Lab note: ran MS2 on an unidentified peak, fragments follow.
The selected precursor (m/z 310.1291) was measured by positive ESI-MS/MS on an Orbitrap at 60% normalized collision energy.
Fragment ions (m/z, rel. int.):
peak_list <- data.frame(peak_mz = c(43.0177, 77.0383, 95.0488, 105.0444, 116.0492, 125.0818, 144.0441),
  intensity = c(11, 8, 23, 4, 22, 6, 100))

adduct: [M+H]+
formula: C16H15N5O2
groups: amide, benzene ring
smiles: Cc1onc(-c2ccccc2)c1C(=O)Nc1nncn1C1CC1
